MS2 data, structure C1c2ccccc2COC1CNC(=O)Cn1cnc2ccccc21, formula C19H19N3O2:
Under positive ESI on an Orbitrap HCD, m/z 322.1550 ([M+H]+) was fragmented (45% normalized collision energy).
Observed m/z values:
96.0808	2
105.0699	75
117.0699	24
119.0604	100
129.0699	44
131.0605	95
131.0855	16
132.0684	3
133.0761	3
145.0649	3
146.0966	14
147.0805	3
158.0966	5
159.0553	12
176.0821	4
188.0821	8
196.0636	2
218.0928	55
304.1448	4
322.1552	88
